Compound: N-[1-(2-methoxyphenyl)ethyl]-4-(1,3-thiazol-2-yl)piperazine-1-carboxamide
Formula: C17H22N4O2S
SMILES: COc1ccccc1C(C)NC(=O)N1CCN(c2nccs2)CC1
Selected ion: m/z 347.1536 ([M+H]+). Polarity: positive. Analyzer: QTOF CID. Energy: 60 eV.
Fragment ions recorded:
strong (>30%): 79.0546 [C6H7+] 103.0546 [C8H7+] 105.0702 [C8H9+] 127.0331 [C5H7N2S+] 135.0813 [C9H11O+]
medium (5-30%): 77.0391 [C6H5+] 100.0222 120.0573 153.0490 [C7H9N2S+] 170.0754 [C7H12N3S+]
weak (<5%): 91.0545 [C7H7+] 101.0178 [C3H5N2S+] 111.0015 [C4H3N2S+] 154.0447 [C6H8N3S+] 196.0547 [C8H10N3OS+]
CCS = 172.1
